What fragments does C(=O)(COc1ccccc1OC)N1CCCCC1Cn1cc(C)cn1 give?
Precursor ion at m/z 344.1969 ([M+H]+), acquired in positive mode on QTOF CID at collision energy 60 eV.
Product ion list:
m/z|интенсивность|отнесение
68.050|4|C4H6N+
69.057|6|C4H7N+
82.065|100|C5H8N+
96.081|24|C6H10N+
97.089|42|C6H11N+
122.036|5|
138.091|11|C8H12NO+
139.099|7|C8H13NO+
CCS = 180.2
